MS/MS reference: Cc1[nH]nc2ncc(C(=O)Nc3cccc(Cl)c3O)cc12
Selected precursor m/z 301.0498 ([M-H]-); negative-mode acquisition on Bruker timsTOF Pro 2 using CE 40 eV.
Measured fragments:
mz,intensity,formula
132.0094,5,C7H2NO2-
132.0572,8,C7H6N3-
167.9861,100,C7H3ClNO2-
242.0131,12,
283.0402,11,C14H8ClN4O-
301.0505,3,C14H10ClN4O2-
